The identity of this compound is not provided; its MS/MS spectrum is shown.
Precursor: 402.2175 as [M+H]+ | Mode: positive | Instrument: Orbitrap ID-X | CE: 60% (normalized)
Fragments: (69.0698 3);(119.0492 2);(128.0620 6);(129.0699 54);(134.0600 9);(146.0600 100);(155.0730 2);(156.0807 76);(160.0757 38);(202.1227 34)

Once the [M+H]+ adduct is accounted for, M = 402.2175 - 1.0073 = 401.2102 Da.
At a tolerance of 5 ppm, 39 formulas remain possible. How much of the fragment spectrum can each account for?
C25H27N3O2 -0.3 ppm, 100%
C15H25F2N9O2 +0.7 ppm, 100%
C20H27F4N3O +3.0 ppm, 100%
C22H28FN3O3 -3.1 ppm, 100%
C18H24FN9O +3.6 ppm, 100%
Result: C25H27N3O2 (-0.3 ppm, RDBE 14). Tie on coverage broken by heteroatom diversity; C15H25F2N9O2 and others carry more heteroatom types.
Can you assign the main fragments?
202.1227 C13H16NO+, loss of C12H12N2O
160.0757 C10H10NO+, loss of C15H18N2O
156.0807 C11H10N+, loss of C14H18N2O2
146.0600 C9H8NO+, loss of C16H20N2O
134.0600 C8H8NO+, loss of C17H20N2O
129.0699 C10H9+, loss of C15H19N3O2
128.0620 C10H8+, loss of C15H20N3O2
Fragment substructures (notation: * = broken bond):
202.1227 *C(CC(C)C)N1Cc2ccccc2C1=O
160.0757 *CC(*)N1Cc2ccccc2C1=O
156.0807 *CCc1[nH]c2ccccc2c1C*
146.0600 *C(*)N1Cc2ccccc2C1=O
What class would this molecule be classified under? Organic acids and derivatives > Carboxylic acids and derivatives > Amino acids, peptides, and analogues
Candidate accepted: CC(C)CC(C(=O)N1CCc2[nH]c3ccccc3c2C1)N1Cc2ccccc2C1=O, C25H27N3O2.
